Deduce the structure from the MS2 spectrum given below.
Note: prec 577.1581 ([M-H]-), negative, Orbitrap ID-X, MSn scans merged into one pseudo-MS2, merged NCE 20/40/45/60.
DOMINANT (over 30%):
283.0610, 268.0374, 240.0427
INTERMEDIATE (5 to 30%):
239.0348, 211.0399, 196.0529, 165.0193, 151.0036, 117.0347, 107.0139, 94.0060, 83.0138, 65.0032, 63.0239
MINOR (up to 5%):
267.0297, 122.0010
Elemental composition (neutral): C27H30O14. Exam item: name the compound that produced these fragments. Yuankanin. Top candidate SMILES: COc1cc(OC2OC(COC3OCC(O)C(O)C3O)C(O)C(O)C2O)c2c(=O)cc(-c3ccc(O)cc3)oc2c1. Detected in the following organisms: Daphne pedunculata, Daphne gnidium and others.
